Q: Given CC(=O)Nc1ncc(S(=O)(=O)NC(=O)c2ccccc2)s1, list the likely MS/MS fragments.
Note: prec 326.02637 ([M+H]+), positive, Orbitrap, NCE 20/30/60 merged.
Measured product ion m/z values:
[326.02610, 394](C12H12N3O4S2+) [284.01574, 706](C10H10N3O3S2+) [222.98417, 126] [220.05381, 51] [204.97357, 552](C5H5N2O3S2+) [203.98957, 47](C5H6N3O2S2+) [180.97356, 652] [162.96298, 975](C3H3N2O2S2+)
[161.97913, 31](C3H4N3OS2+) [122.06002, 143](C7H8NO+) [114.99597, 203] [105.03340, 1000](C7H5O+) [101.01668, 414](C3H5N2S+) [100.00890, 56](C3H4N2S+) [99.00104, 222](C3H3N2S+) [95.04900, 267]
[77.03847, 60](C6H5+) [59.99016, 176] [55.02900, 59] [43.01786, 30](C2H3O+)
